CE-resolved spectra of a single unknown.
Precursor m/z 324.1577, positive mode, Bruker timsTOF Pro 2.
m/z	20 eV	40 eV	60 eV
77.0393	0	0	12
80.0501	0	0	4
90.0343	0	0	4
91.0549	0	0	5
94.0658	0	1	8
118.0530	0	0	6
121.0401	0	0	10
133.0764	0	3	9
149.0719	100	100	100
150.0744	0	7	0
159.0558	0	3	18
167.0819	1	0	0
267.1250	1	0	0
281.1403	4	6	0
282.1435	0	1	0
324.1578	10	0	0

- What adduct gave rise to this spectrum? [M+H]+
- Main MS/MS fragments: 149.0719 C8H9N2O+, 77.0393 C6H5+
- Molecular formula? C16H17N7O
- 2D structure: Cn1nnnc1-c1cccc(NC(=O)c2[nH]nc3c2CCCC3)c1
